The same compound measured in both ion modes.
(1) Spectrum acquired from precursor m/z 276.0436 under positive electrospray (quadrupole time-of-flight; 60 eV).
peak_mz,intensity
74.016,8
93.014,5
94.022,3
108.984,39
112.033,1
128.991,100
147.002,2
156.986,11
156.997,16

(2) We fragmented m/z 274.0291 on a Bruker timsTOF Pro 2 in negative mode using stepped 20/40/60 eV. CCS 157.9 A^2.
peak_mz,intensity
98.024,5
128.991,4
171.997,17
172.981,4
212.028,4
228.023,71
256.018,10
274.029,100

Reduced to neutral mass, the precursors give 275.0363 from 276.0436 as [M+H]+; 275.0364 from 274.0291 as [M-H]-.
Formula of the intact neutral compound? C11H11ClFNO4. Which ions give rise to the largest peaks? from the [M+H]+ precursor, 156.986 C7H3ClFO+; 128.991 C6H3ClF+; 108.984 C6H2Cl+; 93.014 C6H2F+. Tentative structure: N(CC(C)(O)C(=O)O)C(=O)c1ccc(F)c(Cl)c1.
